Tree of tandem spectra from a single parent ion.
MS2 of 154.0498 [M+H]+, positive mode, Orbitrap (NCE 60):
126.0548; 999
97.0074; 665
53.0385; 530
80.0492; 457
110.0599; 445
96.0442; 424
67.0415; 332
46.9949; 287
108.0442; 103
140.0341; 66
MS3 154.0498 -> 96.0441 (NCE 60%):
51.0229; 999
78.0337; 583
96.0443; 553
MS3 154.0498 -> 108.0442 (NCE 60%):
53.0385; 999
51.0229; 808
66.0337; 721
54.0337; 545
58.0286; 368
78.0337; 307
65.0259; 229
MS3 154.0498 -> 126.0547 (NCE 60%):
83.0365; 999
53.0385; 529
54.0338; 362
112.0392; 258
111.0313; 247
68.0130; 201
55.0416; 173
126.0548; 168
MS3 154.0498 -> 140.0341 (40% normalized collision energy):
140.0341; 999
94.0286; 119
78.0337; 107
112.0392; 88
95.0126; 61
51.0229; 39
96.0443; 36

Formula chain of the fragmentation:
C7H8NO3+ -(C2H2O2)-> C5H6NO+
C7H8NO3+ -(CH2O2)-> C6H6NO+
C7H8NO3+ -(CO)-> C6H8NO2+
C7H8NO3+ -(CH2)-> C6H6NO3+
FORMULA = C7H7NO3
CLASS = Pyridinecarboxylic acids and derivatives
SMILES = Cn1cc(C(=O)O)ccc1=O
